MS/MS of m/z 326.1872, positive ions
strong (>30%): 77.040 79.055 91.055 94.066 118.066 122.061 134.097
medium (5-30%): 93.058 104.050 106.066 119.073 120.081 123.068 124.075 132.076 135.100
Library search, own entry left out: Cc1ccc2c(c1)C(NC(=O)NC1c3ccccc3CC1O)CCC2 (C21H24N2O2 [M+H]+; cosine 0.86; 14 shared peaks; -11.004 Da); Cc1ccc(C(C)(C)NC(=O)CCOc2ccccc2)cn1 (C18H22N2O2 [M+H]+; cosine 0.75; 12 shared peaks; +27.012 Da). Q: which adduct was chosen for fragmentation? [M+H]+. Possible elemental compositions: C12H23N9S (+0.6 ppm), C19H23N3O2 (+2.8 ppm), C9H21F2N9O2 (+4.0 ppm), C11H27N5O4S (+4.8 ppm), C11H28ClN7S (-5.0 ppm); 27 CHNOPSFCl formulas within 10 ppm. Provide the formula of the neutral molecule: C19H23N3O2. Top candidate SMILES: CCc1cc(C(=O)N2CCN(c3cccc(C)c3)CC2)cc(=O)[nH]1. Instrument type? Bruker timsTOF Pro 2. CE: 60 eV. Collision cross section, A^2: 181.1.
